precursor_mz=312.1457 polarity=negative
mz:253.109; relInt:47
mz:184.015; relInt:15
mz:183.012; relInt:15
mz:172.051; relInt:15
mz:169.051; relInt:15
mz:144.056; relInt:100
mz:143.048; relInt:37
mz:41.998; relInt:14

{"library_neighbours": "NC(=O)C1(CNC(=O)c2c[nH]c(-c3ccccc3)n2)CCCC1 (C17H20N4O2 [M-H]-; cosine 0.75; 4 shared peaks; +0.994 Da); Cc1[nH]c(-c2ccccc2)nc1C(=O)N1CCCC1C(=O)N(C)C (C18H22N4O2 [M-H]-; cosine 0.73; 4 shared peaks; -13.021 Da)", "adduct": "[M-H]-", "formula": "C16H19N5O2", "fragments": "253.109 C14H13N4O-, 144.056 C8H6N3-, 143.048 C8H5N3-", "diagnostic_ions": "41.998 = cyanate", "groups": "amide; benzene ring; piperidine", "smiles": "CNC(=O)C1CCCCN1C(=O)c1cccc(-c2ncn[nH]2)c1", "instrument": "Orbitrap ID-X", "collision_energy": "NCE 60"}
